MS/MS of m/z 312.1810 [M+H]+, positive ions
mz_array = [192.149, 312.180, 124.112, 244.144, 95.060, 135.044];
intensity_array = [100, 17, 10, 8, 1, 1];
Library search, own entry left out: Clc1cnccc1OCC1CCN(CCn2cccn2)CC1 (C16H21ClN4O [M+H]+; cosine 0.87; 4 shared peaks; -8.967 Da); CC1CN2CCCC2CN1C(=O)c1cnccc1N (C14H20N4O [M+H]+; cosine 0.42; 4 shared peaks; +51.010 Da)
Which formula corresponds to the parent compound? C17H21N5O
Major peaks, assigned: 244.144 C14H18N3O+; 192.149 C11H18N3+; 124.112 C8H14N+
What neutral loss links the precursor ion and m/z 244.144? C3H4N2
Annotated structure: n1cccn1CCN1CCC(COc2cc(C#N)ccn2)CC1
MS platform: Orbitrap ID-X
Which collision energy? NCE 20
